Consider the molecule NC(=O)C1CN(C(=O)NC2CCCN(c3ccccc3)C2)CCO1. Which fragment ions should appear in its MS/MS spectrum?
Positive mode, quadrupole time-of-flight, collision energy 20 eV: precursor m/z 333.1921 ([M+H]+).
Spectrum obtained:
strong (>30%): 203.119 [C12H15N2O+]
medium (5-30%): 333.193 [C17H25N4O3+] 160.113 [C11H14N+] 131.082 [C5H11N2O2+]
